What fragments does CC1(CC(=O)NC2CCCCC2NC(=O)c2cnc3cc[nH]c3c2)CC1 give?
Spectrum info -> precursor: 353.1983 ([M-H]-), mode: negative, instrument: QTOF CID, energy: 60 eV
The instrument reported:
# dominant (over 30%)
116.038 [C7H4N2-] 117.046 [C7H5N2-] 142.041 [C8H4N3-]
# intermediate (5 to 30%)
160.051 [C8H6N3O-] 240.114 [C14H14N3O-]
# minor (up to 5%)
144.057 [C8H6N3-] 172.052 [C9H6N3O-] 212.082 [C12H10N3O-]
CCS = 191.9
